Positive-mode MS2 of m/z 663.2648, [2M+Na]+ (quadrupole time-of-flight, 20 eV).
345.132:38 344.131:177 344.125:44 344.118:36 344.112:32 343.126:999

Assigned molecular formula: C16H20N2O5
Molecular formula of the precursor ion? C32H40N4NaO10+
